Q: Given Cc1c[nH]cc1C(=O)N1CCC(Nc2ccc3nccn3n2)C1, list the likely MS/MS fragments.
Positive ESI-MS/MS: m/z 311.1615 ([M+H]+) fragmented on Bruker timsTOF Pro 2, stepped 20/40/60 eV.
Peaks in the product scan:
mz,intensity,formula
96.0451,55,C5H6NO+
108.0452,318,C6H6NO+
120.0568,62,C6H6N3+
135.0673,196,C6H7N4+
161.0835,21,C8H9N4+
175.0991,28,C9H11N4+
176.0952,36,
177.1037,30,C10H13N2O+
187.0990,25,C10H11N4+
204.1250,388,C10H14N5+
230.1041,26,C11H12N5O+
311.1617,999,C16H19N6O+
CCS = 177.8
